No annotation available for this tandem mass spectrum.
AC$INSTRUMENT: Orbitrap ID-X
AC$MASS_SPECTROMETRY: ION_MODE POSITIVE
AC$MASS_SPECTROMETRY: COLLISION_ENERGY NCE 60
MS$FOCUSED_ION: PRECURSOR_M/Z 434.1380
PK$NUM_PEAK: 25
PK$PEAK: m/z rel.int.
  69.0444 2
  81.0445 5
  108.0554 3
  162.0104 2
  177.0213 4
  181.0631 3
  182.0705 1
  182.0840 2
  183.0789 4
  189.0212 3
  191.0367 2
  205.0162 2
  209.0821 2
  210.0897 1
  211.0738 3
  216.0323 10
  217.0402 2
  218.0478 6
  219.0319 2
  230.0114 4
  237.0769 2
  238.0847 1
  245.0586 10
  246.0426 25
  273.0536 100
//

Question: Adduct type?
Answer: [M+H]+
Question: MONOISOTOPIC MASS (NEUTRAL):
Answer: 433.1306
Question: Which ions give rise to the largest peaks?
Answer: 273.0536 C13H10ClN4O+; 245.0586 C12H10ClN4+; 230.0114 C11H5ClN3O+
Question: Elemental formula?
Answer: C23H20ClN5O2
Question: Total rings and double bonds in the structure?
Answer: 16
Question: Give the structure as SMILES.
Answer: Cc1nn(CC(=O)N2CCCc3ccccc32)c(=O)c2c1cnn2-c1cccc(Cl)c1
